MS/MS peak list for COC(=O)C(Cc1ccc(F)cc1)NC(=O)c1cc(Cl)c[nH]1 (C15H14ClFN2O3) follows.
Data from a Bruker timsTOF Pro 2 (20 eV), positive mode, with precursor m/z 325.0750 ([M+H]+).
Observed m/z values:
127.9904 (57), 138.0724 (485), 181.0660 (62), 198.0932 (999), 265.0534 (98)
CCS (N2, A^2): 167.9
